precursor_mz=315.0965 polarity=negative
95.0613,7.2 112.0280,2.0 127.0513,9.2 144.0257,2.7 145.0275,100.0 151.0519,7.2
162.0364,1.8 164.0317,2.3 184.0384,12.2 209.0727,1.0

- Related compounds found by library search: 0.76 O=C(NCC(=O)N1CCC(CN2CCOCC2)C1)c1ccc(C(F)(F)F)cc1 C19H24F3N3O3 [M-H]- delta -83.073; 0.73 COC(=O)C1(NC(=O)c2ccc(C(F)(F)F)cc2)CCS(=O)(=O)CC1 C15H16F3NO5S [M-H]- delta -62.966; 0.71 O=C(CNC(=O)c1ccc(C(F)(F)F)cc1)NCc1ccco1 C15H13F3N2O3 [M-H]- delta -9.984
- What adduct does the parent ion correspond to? [M-H]-
- Provide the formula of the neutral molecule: C14H15F3N2O3
- Precursor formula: C14H14F3N2O3-
- What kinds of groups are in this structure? amide; alcohol; benzene ring; trifluoromethyl
- Which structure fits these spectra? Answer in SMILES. CC1(O)CN(C(=O)CNC(=O)c2ccccc2C(F)(F)F)C1
- Instrument: Bruker timsTOF Pro 2
- CE: 40 eV
- CCS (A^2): 175.4
